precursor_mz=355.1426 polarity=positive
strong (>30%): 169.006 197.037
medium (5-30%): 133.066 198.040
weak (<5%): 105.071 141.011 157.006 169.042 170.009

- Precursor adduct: [M+H]+
- Anyone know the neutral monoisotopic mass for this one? 354.1346
- Provide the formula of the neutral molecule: C17H23ClN2O4
- Record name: 2-{1-[(9-chloro-3,4-dihydro-2H-1,5-benzodioxepin-7-yl)methyl]-3-hydroxypiperidin-3-yl}acetamide
- Elucidated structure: NC(=O)CC1(O)CCCN(Cc2cc(Cl)c3c(c2)OCCCO3)C1
- Instrument: Bruker timsTOF Pro 2
- CE: 40 eV
- CCS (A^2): 184.8
